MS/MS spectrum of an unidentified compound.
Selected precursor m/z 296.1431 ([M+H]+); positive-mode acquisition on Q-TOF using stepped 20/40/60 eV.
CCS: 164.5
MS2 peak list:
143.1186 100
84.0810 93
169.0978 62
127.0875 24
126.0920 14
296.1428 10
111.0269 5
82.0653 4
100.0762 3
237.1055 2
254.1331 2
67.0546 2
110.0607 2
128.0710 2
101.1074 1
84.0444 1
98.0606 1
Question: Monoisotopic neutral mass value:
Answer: 295.1354
Question: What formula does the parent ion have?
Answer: C14H22N3O2S+
Question: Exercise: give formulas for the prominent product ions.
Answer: 169.0978 C8H13N2O2+; 143.1186 C7H15N2O+; 84.0810 C5H10N+
Question: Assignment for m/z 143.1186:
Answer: C7H15N2O+
Question: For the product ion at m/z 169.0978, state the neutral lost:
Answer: C6H9NS
Question: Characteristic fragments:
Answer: 84.0810 = tetrahydropyridinium (piperidine type)
Question: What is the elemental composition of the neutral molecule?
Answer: C14H21N3O2S
Question: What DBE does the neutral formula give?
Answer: 6
Question: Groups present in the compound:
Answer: amide, urea, piperidine, thiophene
Question: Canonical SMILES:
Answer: CC(=O)NC1CCCN(C(=O)NCCc2ccsc2)C1
